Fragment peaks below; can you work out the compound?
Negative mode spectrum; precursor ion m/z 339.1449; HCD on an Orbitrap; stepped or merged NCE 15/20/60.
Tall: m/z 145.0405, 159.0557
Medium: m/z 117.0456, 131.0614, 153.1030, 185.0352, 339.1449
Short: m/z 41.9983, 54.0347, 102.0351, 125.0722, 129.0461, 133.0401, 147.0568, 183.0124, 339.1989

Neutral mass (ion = [M-H]-): 339.1449 + 1.0073 = 340.1522 Da.
formula_candidates=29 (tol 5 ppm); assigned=C18H20N4O3; error=-4.0 ppm; rdbe=11
Main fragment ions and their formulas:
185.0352 C10H5N2O2-, loss of C8H14N2O
159.0557 C9H7N2O-, loss of C9H12N2O2
153.1030 C8H13N2O-, loss of C10H6N2O2
145.0405 C8H5N2O-, loss of C10H14N2O2
133.0401 C7H5N2O-, loss of C11H14N2O2
131.0614 C8H7N2-, loss of C10H12N2O3
117.0456 C7H5N2-, loss of C11H14N2O3
Proposed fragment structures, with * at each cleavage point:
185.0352 *C(=O)Cn1c(=O)cnc2ccccc21
159.0557 *Cn1c(=O)cnc2ccccc21
153.1030 *N1CCCC1C(=O)NC1CC1
145.0405 *n1c(=O)cnc2ccccc21
Pretty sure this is O=C(NC1CC1)C1CCCN1C(=O)Cn1c(=O)cnc2ccccc21 - formula checks out as C18H20N4O3.
